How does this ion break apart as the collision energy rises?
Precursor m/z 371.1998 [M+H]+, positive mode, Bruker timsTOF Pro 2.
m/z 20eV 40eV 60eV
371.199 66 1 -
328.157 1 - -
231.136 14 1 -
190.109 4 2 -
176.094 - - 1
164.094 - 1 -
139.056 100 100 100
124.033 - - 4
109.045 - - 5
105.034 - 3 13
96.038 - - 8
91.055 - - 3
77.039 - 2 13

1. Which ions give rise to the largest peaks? 139.056 C8H8FO+, 105.034 C7H5O+
2. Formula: C19H23FN6O
3. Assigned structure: CCn1cnc2c(N3CCN(Cc4ccc(OC)c(F)c4)CC3)ncnc21
4. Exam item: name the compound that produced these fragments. 9-ethyl-6-{4-[(3-fluoro-4-methoxyphenyl)methyl]piperazin-1-yl}-9H-purine
